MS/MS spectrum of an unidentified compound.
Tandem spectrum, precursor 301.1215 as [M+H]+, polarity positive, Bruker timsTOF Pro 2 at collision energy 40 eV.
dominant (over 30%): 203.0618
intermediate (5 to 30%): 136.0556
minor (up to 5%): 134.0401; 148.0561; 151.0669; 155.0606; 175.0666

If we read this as [M+H]+, the neutral should be 301.1215 - 1.0073 = 300.1142 Da.
At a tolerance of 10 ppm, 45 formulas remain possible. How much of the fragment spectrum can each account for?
C13H20N2O4S -0.5 ppm, 94%
C8H21ClN6O2S +2.3 ppm, 94%
C14H13FN6O +2.5 ppm, 100%
C9H19F2N4O3P -6.9 ppm, 86%
C14H13FN6O is favoured by the fragmentation data (+2.5 ppm; RDBE 11).
Taking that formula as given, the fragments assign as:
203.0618 C11H8FN2O+, loss of C3H6N4
175.0666 C10H8FN2+, loss of C4H6N4O
155.0606 C10H7N2+, loss of C4H7FN4O
Cleavage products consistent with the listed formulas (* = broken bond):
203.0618 *C(=O)c1cnn(-c2ccccc2F)c1C
175.0666 *c1cnn(-c2ccccc2F)c1C
155.0606 *c1ccccc1-n1ncc(*)c1C
Structure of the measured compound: 1-(2-fluorophenyl)-5-methyl-N-(4-methyl-4H-1,2,4-triazol-3-yl)-1H-pyrazole-4-carboxamide, C14H13FN6O, Cn1cnnc1NC(=O)c1cnn(-c2ccccc2F)c1C.
